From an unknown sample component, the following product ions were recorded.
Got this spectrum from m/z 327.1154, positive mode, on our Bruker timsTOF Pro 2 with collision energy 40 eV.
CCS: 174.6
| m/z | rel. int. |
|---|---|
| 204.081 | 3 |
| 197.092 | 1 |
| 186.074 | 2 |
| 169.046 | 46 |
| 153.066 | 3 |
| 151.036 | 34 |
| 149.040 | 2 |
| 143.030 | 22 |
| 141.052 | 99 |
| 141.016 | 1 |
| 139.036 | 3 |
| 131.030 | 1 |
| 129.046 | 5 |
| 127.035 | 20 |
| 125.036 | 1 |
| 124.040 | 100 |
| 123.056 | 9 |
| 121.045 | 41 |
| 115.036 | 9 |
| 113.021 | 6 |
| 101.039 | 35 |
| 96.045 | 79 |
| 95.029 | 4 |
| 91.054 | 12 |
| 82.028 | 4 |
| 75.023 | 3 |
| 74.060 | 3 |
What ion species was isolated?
[M+H]+
Proposed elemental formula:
C15H16F2N2O4
Compound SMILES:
Cc1cc(CC(=O)NCC(O)COc2ccc(F)c(F)c2)no1
